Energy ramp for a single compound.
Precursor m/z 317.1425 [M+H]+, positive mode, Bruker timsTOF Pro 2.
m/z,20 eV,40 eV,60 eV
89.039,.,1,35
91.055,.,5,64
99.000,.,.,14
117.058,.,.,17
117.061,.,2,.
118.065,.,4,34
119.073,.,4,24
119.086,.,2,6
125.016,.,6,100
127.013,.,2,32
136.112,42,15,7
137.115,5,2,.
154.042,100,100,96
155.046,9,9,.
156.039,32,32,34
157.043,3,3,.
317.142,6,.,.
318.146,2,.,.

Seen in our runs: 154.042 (C8H9ClN+) tops the low-energy scan, 125.016 (C7H6Cl+) tops the high-energy scan.
{"fragments": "154.042 C8H9ClN+; 136.112 C9H14N+; 125.016 C7H6Cl+; 119.073 C8H9N+; 118.065 C8H8N+; 117.058 C8H7N+; 91.055 C7H7+; 89.039 C7H5+", "formula": "C18H21ClN2O", "name": "2-[(3-chloro-2-methylphenyl)amino]-N-(2-ethyl-6-methylphenyl)acetamide", "smiles": "O=C(CNc1cccc(Cl)c1C)Nc1c(C)cccc1CC"}
